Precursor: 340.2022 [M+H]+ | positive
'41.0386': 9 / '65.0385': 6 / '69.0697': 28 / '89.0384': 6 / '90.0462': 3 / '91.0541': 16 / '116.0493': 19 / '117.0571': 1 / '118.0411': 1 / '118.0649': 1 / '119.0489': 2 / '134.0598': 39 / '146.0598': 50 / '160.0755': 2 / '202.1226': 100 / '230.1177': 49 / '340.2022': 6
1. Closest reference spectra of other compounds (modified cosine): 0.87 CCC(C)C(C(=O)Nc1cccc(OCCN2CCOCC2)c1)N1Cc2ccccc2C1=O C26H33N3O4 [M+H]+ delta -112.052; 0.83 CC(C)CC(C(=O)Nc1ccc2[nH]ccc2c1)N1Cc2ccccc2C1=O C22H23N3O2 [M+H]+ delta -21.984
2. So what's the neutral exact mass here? 339.1947
3. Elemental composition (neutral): C20H25N3O2
4. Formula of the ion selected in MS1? C20H26N3O2+
5. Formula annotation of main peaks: 230.1177 C14H16NO2+, 202.1226 C13H16NO+, 146.0598 C9H8NO+, 134.0598 C8H8NO+, 116.0493 C8H6N+, 91.0541 C7H7+, 69.0697 C5H9+, 41.0386 C3H5+
6. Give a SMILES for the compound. CCC(C)C(C(=O)NCCn1cccc1)N1Cc2ccccc2C1=O
7. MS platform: Orbitrap ID-X, MSn scans merged into one pseudo-MS2
8. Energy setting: NCE 15/20/40/60 merged
